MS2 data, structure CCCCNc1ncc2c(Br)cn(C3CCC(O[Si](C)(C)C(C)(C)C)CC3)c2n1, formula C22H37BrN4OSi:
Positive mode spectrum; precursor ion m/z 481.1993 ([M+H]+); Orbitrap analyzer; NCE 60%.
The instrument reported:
mz 212.977 intens 100
mz 81.070 intens 47
mz 269.039 intens 47
mz 91.057 intens 22
mz 134.058 intens 14
mz 73.046 intens 10
mz 79.054 intens 10
mz 133.104 intens 5
